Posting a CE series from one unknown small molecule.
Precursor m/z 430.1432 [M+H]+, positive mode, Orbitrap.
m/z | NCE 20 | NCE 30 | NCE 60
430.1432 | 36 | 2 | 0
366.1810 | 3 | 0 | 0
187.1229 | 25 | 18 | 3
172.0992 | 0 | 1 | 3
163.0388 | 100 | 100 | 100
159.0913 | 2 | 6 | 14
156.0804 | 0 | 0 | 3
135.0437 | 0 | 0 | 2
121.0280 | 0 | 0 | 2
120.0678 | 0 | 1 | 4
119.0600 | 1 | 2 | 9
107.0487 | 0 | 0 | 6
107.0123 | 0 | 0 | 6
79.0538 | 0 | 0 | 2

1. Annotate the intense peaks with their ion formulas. 187.1229 C12H15N2+; 163.0388 C9H7O3+; 159.0913 C10H11N2+
2. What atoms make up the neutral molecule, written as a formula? C21H23N3O5S
3. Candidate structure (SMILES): CN1c2ccccc2N(C2CCN(C(=O)c3cccc4c3OCCO4)CC2)S1(=O)=O
